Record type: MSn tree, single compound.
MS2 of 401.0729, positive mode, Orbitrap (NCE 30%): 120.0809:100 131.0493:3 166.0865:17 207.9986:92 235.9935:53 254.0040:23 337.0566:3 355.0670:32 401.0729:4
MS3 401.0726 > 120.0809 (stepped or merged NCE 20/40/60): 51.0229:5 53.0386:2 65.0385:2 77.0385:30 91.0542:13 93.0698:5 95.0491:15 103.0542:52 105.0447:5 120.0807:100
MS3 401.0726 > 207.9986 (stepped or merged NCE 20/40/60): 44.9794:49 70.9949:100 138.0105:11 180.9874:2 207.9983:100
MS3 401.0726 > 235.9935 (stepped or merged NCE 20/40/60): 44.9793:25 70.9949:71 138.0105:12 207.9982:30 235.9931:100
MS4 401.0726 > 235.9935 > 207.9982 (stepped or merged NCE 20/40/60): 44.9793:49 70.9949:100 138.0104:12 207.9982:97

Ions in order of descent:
C20H18ClN2O3S+ -(C12H8ClNO3S)-> C8H10N+
C20H18ClN2O3S+ -(C10H11NO3)-> C10H7ClNS+
C20H18ClN2O3S+ -(C9H11NO2)-> C11H7ClNOS+ -(CO)-> C10H7ClNS+
Question: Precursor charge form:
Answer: [M+H]+
Question: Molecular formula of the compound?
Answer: C20H17ClN2O3S
Question: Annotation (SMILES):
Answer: O=C(Cc1csc(-c2ccc(Cl)cc2)n1)NC(Cc1ccccc1)C(=O)O
